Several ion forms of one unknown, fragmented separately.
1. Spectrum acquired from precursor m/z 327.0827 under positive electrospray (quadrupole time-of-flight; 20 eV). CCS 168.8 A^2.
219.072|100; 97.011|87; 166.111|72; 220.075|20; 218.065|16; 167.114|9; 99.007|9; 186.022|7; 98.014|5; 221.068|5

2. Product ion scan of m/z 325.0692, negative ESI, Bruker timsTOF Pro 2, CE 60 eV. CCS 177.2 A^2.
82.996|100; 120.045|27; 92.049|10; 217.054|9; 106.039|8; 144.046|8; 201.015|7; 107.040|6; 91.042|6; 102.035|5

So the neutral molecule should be 326.0754 from 327.0827 as [M+H]+; 326.0765 from 325.0692 as [M-H]-.
What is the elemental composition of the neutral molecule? C14H18N2O3S2. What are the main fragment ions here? from the [M-H]- precursor, 120.045 C7H6NO-, 102.035 C7H4N-, 92.049 C6H6N-, 82.996 C4H3S-. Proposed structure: COc1cc(NCc2ccsc2)ccc1S(=O)(=O)N(C)C. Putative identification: 2-methoxy-N,N-dimethyl-4-{[(thiophen-3-yl)methyl]amino}benzene-1-sulfonamide.
